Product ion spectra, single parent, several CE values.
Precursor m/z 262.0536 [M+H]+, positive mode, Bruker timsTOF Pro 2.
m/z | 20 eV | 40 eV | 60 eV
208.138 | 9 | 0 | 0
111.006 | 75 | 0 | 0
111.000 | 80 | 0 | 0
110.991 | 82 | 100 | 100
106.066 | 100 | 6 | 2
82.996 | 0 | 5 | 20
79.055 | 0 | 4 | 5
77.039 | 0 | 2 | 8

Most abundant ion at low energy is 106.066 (C7H8N+); at high energy it is 110.991 (C5H3OS+).
1. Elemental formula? C13H11NO3S
2. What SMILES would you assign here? O=C(NC(C(=O)O)c1ccccc1)c1cccs1
